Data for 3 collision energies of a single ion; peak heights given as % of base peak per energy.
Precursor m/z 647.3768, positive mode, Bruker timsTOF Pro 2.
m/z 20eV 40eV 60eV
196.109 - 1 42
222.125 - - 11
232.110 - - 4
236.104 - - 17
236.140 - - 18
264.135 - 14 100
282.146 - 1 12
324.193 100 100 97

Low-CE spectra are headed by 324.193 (C16H26N3O4+); high-CE spectra are headed by 264.135 (C13H18N3O3+).
1. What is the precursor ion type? [2M+H]+
2. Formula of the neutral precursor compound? C16H25N3O4
3. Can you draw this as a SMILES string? COC(=O)C1CCc2nnc(C3(OC(C)C)CCOC3)n2CC1
